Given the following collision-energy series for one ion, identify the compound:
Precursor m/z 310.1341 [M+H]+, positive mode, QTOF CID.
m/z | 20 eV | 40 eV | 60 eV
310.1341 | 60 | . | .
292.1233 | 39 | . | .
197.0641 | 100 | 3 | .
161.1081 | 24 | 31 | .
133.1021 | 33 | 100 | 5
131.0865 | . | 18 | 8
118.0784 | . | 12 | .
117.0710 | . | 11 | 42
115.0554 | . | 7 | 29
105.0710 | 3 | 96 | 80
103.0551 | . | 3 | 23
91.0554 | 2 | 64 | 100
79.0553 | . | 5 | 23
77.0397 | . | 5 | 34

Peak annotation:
292.1233 C13H18N5OS+, 197.0641 C10H13O2S+, 133.1021 C10H13+, 131.0865 C10H11+, 118.0784 C9H10+, 117.0710 C9H9+, 115.0554 C9H7+, 79.0553 C6H7+
Formula:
C13H19N5O2S
Write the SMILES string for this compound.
Cn1nnc(CNS(=O)(=O)c2ccc(C(C)(C)C)cc2)n1
Any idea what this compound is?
4-tert-butyl-N-[(2-methyl-2H-1,2,3,4-tetrazol-5-yl)methyl]benzene-1-sulfonamide
